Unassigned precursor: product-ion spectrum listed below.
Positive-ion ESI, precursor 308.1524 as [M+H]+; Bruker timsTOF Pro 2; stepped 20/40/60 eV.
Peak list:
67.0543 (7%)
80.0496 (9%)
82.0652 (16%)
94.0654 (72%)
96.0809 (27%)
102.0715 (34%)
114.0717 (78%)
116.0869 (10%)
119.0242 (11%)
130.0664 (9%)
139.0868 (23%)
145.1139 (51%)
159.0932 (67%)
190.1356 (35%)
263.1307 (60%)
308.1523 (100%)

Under [M+H]+, neutral M equals 308.1524 - 1.0073 = 307.1451 Da.
Searched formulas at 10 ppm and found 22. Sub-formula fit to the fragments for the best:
C11H19F2N5O3 -1.5 ppm, 86%
C14H18FN5O2 +2.2 ppm, 100%
C12H23FN3O3P -3.2 ppm, 86%
C13H23ClFN3O2 -3.8 ppm, 86%
C14H18FN5O2 accounts for the largest share of fragment intensity and is selected (+2.2 ppm, RDBE 8).
How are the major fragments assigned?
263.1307 C13H16FN4O+, loss of formamide (or NH3 + CO) (CH3NO)
190.1356 C8H17FN3O+, loss of C6H2N2O
159.0932 C7H12FN2O+, loss of C7H7N3O
145.1139 C7H14FN2+, loss of C7H5N3O2
114.0717 C6H9FN+, loss of C8H10N4O2
102.0715 C5H9FN+, loss of C9H10N4O2
94.0654 C6H8N+, loss of C8H11FN4O2
Fragment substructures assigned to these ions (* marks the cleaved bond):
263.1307 *CN1CC(F)CC1CN(C)C(=O)c1cc(C#N)c[nH]1
190.1356 *N(C)CC1CC(F)CN1CC(N)=O
159.0932 *CC1CC(F)CN1CC(N)=O
145.1139 *CN1CC(F)CC1CN(*)C
The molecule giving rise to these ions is CN(CC1CC(F)CN1CC(N)=O)C(=O)c1cc(C#N)c[nH]1 (C14H18FN5O2).
